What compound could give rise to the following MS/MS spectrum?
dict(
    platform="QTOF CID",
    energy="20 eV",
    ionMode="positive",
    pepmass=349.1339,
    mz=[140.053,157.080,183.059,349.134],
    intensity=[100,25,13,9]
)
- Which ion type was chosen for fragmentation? [M+H]+
- Elemental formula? C16H20N4O3S
- What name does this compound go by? 3-[1-(2-ethyl-1,3-thiazol-4-yl)ethyl]-1-[2-(4-nitrophenyl)ethyl]urea
- Give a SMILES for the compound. CCc1nc(C(C)NC(=O)NCCc2ccc([N+](=O)[O-])cc2)cs1
